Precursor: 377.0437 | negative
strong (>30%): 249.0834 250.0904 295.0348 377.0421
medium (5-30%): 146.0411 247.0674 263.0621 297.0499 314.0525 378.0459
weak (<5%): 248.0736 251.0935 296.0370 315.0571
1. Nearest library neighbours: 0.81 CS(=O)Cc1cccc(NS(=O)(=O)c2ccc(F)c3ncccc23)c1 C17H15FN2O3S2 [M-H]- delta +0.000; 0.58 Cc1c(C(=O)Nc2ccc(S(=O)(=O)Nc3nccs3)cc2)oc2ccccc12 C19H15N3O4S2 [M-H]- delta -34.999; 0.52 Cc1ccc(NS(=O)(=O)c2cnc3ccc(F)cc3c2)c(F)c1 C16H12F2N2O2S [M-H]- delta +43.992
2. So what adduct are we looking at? [M-H]-
3. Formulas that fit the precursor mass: C17H15FN2O3S2 (+0.4 ppm), C10H12FN6O7P (+5.5 ppm), C14H10F4N2O6 (+9.2 ppm), C13H19N2O5PS2 (+9.7 ppm); 194 CHNOPSFCl formulas within 10 ppm
4. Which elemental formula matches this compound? C17H15FN2O3S2
5. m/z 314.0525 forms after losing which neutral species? CH3OS
6. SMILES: CS(=O)Cc1ccccc1NS(=O)(=O)c1ccc(F)c2ncccc12
7. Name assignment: 8-fluoro-N-[2-(methanesulfinylmethyl)phenyl]quinoline-5-sulfonamide
8. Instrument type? Bruker timsTOF Pro 2
9. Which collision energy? 20/40/60 eV combined
10. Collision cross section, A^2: 180.1
